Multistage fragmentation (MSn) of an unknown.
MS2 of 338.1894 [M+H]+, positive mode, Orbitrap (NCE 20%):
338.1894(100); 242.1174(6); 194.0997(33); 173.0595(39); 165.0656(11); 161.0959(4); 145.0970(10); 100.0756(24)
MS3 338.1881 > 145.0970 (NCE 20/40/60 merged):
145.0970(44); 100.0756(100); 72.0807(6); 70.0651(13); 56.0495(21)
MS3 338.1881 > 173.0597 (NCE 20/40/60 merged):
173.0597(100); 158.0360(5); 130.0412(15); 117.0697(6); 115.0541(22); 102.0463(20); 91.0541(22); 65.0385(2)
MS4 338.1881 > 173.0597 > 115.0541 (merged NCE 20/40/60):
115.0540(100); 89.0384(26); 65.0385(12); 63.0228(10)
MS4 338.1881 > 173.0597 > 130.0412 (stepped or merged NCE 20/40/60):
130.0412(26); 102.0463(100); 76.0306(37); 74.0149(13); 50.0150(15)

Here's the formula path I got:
C17H28N3O2S+ -(C11H15NS)-> C6H13N2O2+
Question: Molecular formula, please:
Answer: C17H27N3O2S
Question: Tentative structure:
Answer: O=C(CN1CCOCC1)NCCc1nc(C2CCCCC2)cs1
